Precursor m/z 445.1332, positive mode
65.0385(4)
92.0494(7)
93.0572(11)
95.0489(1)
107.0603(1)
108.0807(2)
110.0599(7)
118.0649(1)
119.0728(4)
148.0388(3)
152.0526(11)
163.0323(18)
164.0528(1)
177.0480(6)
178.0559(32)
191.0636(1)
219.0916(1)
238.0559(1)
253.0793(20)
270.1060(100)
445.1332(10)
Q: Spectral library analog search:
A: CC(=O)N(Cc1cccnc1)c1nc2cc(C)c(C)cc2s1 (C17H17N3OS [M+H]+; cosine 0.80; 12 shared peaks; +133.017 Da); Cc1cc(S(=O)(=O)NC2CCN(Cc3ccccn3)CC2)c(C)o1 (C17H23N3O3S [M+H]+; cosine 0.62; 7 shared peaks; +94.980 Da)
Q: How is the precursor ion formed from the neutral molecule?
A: [M+H]+
Q: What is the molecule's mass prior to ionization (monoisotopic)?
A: 444.1256
Q: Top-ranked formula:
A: C24H20N4O3S
Q: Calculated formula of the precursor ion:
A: C24H21N4O3S+
Q: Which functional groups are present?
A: amide; benzene ring; pyridine; thiazole
Q: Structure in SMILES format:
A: Cc1ccc2sc(N(Cc3ccccn3)C(=O)Cn3c(=O)oc4ccccc43)nc2c1C
Q: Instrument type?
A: Orbitrap ID-X, MSn scans merged into one pseudo-MS2
Q: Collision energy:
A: NCE 20/30/40/60 merged
